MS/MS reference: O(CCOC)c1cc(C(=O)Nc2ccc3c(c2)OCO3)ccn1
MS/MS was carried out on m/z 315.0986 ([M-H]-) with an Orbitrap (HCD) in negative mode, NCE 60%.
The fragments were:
MZ 41.998 INT 9 "CNO-", MZ 78.034 INT 7 "C5H4N-", MZ 93.021 INT 28 "C5H3NO-", MZ 94.029 INT 13 "C5H4NO-", MZ 106.029 INT 11 "C6H4NO-", MZ 107.037 INT 11 "C6H5NO-", MZ 134.024 INT 100 "C7H4NO2-", MZ 227.045 INT 6 "C12H7N2O3-"
